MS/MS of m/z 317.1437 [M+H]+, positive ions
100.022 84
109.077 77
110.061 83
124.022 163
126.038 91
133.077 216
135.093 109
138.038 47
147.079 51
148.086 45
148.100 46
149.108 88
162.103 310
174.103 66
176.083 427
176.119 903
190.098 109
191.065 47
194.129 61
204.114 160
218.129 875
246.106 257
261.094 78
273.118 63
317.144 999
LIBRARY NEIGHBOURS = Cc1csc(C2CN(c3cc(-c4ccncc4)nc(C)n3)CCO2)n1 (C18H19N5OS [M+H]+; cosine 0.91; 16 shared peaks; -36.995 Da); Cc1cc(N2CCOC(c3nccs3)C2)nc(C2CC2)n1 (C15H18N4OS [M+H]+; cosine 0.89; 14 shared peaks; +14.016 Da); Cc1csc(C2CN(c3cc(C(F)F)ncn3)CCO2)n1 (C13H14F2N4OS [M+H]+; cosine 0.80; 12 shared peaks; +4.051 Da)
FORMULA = C16H20N4OS
FRAGMENTS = 218.129 C12H16N3O+; 204.114 C11H14N3O+; 190.098 C10H12N3O+; 176.119 C10H14N3+; 176.083 C9H10N3O+; 162.103 C9H12N3+; 133.077 C8H9N2+; 124.022 C6H6NS+
SMILES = Cc1cc(N2CCOC(c3nc(C)cs3)C2)nc(C2CC2)n1
INSTRUMENT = Bruker timsTOF Pro 2
COLLISION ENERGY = 40 eV
CCS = 173.2
